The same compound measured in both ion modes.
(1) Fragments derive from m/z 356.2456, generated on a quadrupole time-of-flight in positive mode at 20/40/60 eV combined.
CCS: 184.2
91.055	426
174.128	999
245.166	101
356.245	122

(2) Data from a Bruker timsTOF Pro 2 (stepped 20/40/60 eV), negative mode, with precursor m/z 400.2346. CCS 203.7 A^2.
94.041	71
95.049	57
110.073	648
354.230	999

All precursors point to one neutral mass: 355.2383 from 356.2456 as [M+H]+; 355.2364 from 400.2346 as [M+HCOO]-.
{"formula": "C20H29N5O", "fragments": "from the [M+H]+ precursor, 245.166 C15H21N2O+; 174.128 C12H16N+; 91.055 C7H7+", "smiles": "CC(C)c1nncn1CCNC(=O)C1CCCCN1Cc1ccccc1"}
